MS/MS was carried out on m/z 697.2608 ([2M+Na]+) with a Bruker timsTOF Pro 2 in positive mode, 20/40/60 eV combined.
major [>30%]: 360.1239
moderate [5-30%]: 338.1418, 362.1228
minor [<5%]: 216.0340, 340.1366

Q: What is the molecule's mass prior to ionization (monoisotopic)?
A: 337.1348
Q: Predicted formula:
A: C17H23NO4S
Q: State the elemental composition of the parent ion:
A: C34H46N2NaO8S2+
Q: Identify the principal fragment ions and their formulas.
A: 360.1239 C17H23NNaO4S+
Q: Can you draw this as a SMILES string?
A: Cc1ccc(S(=O)(=O)NCC2C=CCC2)cc1C(=O)OC(C)C
